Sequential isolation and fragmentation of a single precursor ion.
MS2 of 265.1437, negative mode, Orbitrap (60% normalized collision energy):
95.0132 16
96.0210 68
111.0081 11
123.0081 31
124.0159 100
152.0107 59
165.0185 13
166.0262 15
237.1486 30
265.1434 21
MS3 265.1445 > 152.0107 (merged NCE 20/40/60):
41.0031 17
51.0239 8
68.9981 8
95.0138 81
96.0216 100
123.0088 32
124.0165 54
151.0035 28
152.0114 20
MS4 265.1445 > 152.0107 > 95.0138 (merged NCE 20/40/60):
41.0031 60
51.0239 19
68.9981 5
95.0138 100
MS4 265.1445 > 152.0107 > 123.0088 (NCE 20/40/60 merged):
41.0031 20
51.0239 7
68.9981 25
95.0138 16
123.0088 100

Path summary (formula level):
C15H21O4- -(C8H17)-> C7H4O4- -(C2HO2)-> C5H3O2-
C15H21O4- -(C8H17)-> C7H4O4- -(CHO)-> C6H3O3-
Precursor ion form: [M-H]-
What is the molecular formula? C15H22O4
Compound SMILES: CCCCCCCCCC1=C(O)C(=O)C=C(O)C1=O
Which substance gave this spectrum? Homoembelin
